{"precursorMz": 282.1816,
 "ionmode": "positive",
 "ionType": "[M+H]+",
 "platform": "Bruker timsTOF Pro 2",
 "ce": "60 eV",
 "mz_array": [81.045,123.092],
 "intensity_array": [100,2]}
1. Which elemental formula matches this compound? C14H23N3O3
2. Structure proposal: COCC1(C(=O)O)CCCN1Cc1cnn(C(C)C)c1
